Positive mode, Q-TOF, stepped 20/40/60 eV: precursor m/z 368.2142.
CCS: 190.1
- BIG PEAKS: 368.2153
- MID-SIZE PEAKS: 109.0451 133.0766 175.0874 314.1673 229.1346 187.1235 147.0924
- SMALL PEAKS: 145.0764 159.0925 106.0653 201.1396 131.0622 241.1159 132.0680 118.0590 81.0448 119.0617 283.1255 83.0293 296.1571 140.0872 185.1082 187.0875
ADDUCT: [M+H]+
NEUTRAL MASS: 367.2060
PRECURSOR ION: C22H27FN3O+
FRAGMENTS: 314.1673 C18H21FN3O+, 229.1346 C14H17N2O+, 187.1235 C12H15N2+, 175.0874 C10H11N2O+, 109.0451 C7H6F+
FORMULA: C22H26FN3O
NAME: 1-(1-cyclobutyl-1H-pyrazol-5-yl)-N-[(4-fluorophenyl)methyl]-N-methylbicyclo[2.1.1]hexane-5-carboxamide
SMILES: CN(Cc1ccc(F)cc1)C(=O)C1C2CCC1(c1ccnn1C1CCC1)C2
